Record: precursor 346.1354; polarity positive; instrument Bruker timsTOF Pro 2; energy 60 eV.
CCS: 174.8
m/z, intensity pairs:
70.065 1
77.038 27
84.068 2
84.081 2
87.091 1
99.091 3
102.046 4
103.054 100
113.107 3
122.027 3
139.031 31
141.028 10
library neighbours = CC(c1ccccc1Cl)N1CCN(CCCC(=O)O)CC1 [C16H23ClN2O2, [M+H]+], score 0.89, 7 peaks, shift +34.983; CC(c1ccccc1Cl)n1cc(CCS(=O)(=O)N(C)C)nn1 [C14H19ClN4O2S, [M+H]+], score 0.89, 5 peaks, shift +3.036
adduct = [M+H]+
formula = C15H24ClN3O2S
smiles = CC(c1ccc(Cl)cc1)N1CCN(CCNS(C)(=O)=O)CC1
